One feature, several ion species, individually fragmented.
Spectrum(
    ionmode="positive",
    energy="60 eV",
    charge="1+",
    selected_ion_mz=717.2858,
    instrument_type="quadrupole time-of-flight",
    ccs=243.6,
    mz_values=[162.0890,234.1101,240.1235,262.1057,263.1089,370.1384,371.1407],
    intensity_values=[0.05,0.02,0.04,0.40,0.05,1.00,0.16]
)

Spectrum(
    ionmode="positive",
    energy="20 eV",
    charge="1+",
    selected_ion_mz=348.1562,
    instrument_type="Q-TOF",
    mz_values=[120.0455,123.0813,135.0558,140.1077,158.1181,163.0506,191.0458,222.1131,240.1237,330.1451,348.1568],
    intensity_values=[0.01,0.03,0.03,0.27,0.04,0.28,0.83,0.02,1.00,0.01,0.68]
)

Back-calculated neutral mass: 347.1483 from 717.2858 as [2M+Na]+, 347.1489 from 348.1562 as [M+H]+.
{"formula": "C17H21N3O5", "fragments": "from the [2M+Na]+ precursor, 370.1384 C17H21N3NaO5+, 162.0890 C8H13NNaO+", "smiles": "O=C(O)CCC1CCCN(C(=O)CCc2nc(-c3ccoc3)no2)C1"}
